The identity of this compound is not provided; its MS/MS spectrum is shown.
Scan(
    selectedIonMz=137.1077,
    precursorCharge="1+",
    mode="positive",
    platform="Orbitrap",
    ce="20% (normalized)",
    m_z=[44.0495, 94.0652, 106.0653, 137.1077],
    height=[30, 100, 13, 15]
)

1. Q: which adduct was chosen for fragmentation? [M+H]+
2. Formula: C8H12N2
3. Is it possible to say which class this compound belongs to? Organic nitrogen compounds > Organonitrogen compounds > Amines
4. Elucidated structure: CNCCc1ccccn1
5. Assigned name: betahistine
6. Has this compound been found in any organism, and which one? Caenorhabditis elegans
